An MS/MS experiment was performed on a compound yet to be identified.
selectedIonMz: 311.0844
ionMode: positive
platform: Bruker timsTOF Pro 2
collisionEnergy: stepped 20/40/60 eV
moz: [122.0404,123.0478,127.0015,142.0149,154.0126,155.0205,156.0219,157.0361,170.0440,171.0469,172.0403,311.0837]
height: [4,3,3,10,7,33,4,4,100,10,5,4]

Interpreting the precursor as [M+H]+ gives M = 311.0844 - 1.0073, i.e. 310.0771 Da.
69 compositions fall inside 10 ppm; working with C12H14F4N2OS (+2.7 ppm; RDBE 5).
Explained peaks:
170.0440 C8H9FNS+, loss of C4H6F3NO
154.0126 C7H5FNS+, loss of C5H10F3NO
127.0015 C6H4FS+, loss of C6H11F3N2O
123.0478 C7H6FN+, loss of C5H9F3NOS
122.0404 C7H5FN+, loss of C5H10F3NOS
Fragment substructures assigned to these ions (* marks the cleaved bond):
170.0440 *CNc1ccc(SC)c(F)c1
154.0126 *Nc1ccc(SC)c(F)c1
127.0015 *Sc1ccc(*)cc1F
123.0478 *CNc1ccc(*)c(F)c1
Final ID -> CN(CC(F)(F)F)C(=O)CNc1ccc(SC)c(F)c1 | C12H14F4N2OS
